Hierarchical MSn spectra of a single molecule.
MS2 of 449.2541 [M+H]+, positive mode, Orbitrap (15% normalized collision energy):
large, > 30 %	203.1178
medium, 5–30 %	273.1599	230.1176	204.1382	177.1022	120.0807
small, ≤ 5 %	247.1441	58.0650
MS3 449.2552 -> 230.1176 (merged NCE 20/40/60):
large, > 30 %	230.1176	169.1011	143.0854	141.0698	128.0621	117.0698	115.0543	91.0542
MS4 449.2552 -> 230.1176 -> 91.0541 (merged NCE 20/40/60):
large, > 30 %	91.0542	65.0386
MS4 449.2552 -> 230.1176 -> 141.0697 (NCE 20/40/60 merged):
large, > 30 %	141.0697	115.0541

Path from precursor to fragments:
C26H33N4O3+ -(C12H17N3O)-> C14H16NO2+ -(C7H9NO2)-> C7H7+
C26H33N4O3+ -(C12H17N3O)-> C14H16NO2+ -(C3H7NO2)-> C11H9+
Which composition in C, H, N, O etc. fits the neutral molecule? C26H32N4O3
Structure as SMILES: CC(NC(=O)N1CC(c2ccccc2)C2COCCC21)c1ccc(NC(=O)NC2CC2)cc1
